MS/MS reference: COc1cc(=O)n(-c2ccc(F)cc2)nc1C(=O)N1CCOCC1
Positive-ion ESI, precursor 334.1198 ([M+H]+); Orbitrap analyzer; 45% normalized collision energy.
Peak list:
42.0336; 4 = C2H4N+,
70.0282; 77 = C3H4NO+,
113.0392; 15,
114.0544; 46 = C5H8NO2+,
123.0347; 100,
247.0508; 6 = C12H8FN2O3+,
265.0615; 3,
334.1195; 15 = C16H17FN3O4+
